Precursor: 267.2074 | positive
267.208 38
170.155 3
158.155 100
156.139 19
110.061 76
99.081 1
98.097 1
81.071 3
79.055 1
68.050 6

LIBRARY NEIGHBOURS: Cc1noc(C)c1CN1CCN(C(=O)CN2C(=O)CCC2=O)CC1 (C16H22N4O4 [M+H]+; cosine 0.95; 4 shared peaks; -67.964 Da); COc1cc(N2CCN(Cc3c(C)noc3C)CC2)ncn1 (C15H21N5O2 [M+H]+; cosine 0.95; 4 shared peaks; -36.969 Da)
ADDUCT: [M+H]+
NEUTRAL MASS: 266.1994
FORMULA: C15H26N2O2
GROUPS: tertiary amine
SMILES: CCCN(Cc1c(C)noc1C)CC1CCCCO1
INSTRUMENT: Bruker timsTOF Pro 2
COLLISION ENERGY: stepped 20/40/60 eV
CCS: 160.8
